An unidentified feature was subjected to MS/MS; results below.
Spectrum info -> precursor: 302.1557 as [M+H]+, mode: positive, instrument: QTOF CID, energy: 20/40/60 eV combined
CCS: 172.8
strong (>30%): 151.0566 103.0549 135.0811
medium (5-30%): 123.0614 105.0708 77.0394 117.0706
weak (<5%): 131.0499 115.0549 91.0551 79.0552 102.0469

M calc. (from [M+H]+): 302.1557 - 1.0073 = 301.1484 Da
Accurate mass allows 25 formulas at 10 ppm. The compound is C18H20FNO2 (+2.0 ppm, 9 rings plus double bonds).
Fragment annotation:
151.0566 C9H8FO+, loss of C9H13NO
123.0614 C8H8F+, loss of C10H13NO2
Fragment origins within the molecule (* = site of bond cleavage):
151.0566 *C1CCOc2c(F)cccc21
The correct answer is [3-(1-{[(4R)-8-fluoro-3,4-dihydro-2H-1-benzopyran-4-yl]amino}ethyl)phenyl]methanol, C18H20FNO2, SMILES CC(NC1CCOc2c(F)cccc21)c1cccc(CO)c1.
